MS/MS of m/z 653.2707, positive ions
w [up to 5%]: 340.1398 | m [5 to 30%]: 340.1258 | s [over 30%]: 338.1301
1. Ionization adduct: [2M+Na]+
2. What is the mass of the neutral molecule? 315.1405
3. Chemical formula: C17H21N3OS
4. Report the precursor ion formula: C34H42N6NaO2S2+
5. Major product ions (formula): 338.1301 C17H21N3NaOS+
6. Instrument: Bruker timsTOF Pro 2
7. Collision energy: 40 eV
8. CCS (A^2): 247.8
